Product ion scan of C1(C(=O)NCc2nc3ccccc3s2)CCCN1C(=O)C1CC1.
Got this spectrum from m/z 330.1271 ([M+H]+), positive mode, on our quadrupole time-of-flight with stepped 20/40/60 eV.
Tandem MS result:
          Peak m/z relative abundance              label
           330.127                 18       C17H20N3O2S+
           312.117                 11        C17H18N3OS+
           166.087                 49          C9H12NO2+
           148.022                  5            C8H6NS+
           138.092                100           C8H12NO+
            70.065                 79             C4H8N+
            69.034                  8             C4H5O+
